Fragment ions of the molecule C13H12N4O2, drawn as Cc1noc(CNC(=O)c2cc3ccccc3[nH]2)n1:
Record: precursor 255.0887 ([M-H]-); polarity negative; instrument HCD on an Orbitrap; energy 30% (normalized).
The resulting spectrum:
strong (>30%): 171.0569 [C10H7N2O-] 41.9983 [CNO-]
medium (5-30%): 116.0509 [C8H6N-] 159.0567 [C9H7N2O-] 141.0461 [C9H5N2-] 144.0458 [C9H6NO-]
weak (<5%): 97.0044
